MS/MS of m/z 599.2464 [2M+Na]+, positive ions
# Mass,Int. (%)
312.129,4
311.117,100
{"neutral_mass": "288.1274", "formula": "C16H17FN2O2", "instrument": "Bruker timsTOF Pro 2", "collision_energy": "20 eV", "ccs": "243.6"}
